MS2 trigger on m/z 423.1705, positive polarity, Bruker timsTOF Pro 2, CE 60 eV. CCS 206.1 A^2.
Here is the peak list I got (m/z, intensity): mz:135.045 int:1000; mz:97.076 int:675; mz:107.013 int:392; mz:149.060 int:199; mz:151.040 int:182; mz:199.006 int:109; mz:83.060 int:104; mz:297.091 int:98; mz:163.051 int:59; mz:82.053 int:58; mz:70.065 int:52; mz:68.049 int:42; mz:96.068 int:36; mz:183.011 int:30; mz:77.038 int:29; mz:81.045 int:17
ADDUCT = [M+H]+
NEUTRAL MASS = 422.1624
PRECURSOR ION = C19H27N4O5S+
FRAGMENTS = 135.045 C8H7O2+; 107.013 C6H3O2+; 97.076 C5H9N2+
DIAGNOSTIC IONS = 77.038 = phenyl
FORMULA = C19H26N4O5S
RDBE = 9
GROUPS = tertiary amine; sulfonamide; benzene ring; piperazine
NAME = 1-[(5-tert-butyl-1,2,4-oxadiazol-3-yl)methyl]-4-(2,3-dihydro-1,4-benzodioxine-6-sulfonyl)piperazine
SMILES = CC(C)(C)c1nc(CN2CCN(S(=O)(=O)c3ccc4c(c3)OCCO4)CC2)no1
